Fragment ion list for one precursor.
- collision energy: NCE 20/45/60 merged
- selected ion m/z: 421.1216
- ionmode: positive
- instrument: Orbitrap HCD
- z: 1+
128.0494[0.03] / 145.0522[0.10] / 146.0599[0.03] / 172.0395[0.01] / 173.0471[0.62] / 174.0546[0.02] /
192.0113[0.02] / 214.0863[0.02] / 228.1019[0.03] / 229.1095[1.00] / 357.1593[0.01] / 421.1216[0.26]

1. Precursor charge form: [M+H]+
2. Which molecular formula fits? C23H20N2O4S
3. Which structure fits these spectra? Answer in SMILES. c1cnc2c(S(=O)(=O)Nc3ccc4oc5c(c4c3)C(=O)CC(C)(C)C5)cccc2c1
